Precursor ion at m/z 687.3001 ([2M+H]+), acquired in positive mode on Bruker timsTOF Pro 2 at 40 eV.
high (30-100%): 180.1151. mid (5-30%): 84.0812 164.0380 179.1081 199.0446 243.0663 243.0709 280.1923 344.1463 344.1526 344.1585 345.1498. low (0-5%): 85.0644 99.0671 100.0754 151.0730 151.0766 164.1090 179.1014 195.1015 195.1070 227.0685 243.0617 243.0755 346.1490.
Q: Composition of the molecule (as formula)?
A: C16H25NO5S
Q: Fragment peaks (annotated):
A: 344.1526 C16H26NO5S+; 180.1151 C11H16O2+; 164.0380 C5H10NO3S+
Q: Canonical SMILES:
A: CCOc1cc(S(=O)(=O)NCC2CCCO2)c(OCC)cc1C
Q: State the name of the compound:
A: 2,5-diethoxy-4-methyl-N-[(oxolan-2-yl)methyl]benzene-1-sulfonamide
